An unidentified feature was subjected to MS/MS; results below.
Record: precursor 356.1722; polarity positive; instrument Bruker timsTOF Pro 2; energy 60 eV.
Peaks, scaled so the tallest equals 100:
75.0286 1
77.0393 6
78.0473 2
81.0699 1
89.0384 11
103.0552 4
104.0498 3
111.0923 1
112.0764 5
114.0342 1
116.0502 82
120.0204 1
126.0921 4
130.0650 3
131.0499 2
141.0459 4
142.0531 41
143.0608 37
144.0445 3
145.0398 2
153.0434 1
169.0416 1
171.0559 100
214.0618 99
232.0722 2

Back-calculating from [M+H]+, 356.1722 - 1.0073 yields a neutral mass of 355.1649 Da.
We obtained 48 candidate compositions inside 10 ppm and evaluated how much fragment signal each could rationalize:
C18H21N5O3 +1.4 ppm, 100%
C12H22N9O2P +4.3 ppm, 100%
C16H18FN9 -5.6 ppm, 96%
C18H21F4N3 -6.3 ppm, 96%
C16H20F3N5O +8.2 ppm, 99%
Candidate C18H21N5O3 preferred (+1.4 ppm, RDBE 11); candidates such as C12H22N9O2P achieve the same coverage only with more heteroatom kinds.
Product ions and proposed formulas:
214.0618 C11H8N3O2+, loss of C7H14N2O
171.0559 C10H7N2O+, loss of C8H15N3O2
143.0608 C9H7N2+, loss of C9H15N3O3
142.0531 C9H6N2+, loss of C9H16N3O3
141.0459 C9H5N2+, loss of C9H17N3O3
112.0764 C6H10NO+, loss of C12H12N4O2
77.0393 C6H5+, loss of C12H17N5O3; phenyl
Record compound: 3-[(4aS,7aR)-4-methyl-octahydropyrrolo[3,4-b][1,4]oxazine-6-carbonyl]-1-phenyl-1H-pyrazole-5-carboxamide [C18H21N5O3] CN1CCOC2CN(C(=O)c3cc(C(N)=O)n(-c4ccccc4)n3)CC21
